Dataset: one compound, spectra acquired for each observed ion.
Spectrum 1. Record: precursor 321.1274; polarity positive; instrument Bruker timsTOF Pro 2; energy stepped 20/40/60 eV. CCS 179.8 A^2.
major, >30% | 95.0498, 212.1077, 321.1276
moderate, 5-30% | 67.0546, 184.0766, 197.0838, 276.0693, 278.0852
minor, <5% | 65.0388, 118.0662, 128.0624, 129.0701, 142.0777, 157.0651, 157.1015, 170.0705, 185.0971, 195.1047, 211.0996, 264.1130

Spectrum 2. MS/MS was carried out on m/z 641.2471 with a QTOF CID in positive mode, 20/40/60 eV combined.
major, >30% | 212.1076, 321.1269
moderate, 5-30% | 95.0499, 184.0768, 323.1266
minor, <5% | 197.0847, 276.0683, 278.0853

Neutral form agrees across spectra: 320.1201 from 321.1274 as [M+H]+, 320.1199 from 641.2471 as [2M+H]+.
Proposed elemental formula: C16H20N2O3S. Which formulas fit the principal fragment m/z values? from the [2M+H]+ precursor, 321.1269 C16H21N2O3S+, 212.1076 C14H14NO+, 184.0768 C12H10NO+, 95.0499 C6H7O+. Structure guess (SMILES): CN(C)S(=O)(=O)c1ccc2c(c1)N(C(=O)C1=CCCC1)CC2.
